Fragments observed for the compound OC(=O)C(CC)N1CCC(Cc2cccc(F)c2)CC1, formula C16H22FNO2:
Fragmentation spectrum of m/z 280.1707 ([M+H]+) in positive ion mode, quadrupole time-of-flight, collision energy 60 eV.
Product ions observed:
above 30% of base peak: 109.0457 [C7H6F+]
5-30%: 82.0660 [C5H8N+] / 83.0300 / 96.0812 [C6H10N+] / 110.0973 [C7H12N+] / 115.0550 / 133.0457 [C9H6F+] / 135.0610 [C9H8F+] / 147.0615 [C10H8F+]
below 5%: 84.0815 [C5H10N+] / 103.0549 / 123.0610 [C8H8F+] / 124.1133 [C8H14N+] / 128.0624 [C10H8+] / 149.0773 [C10H10F+] / 234.1663 [C15H21FN+]
Collision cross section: 168.2
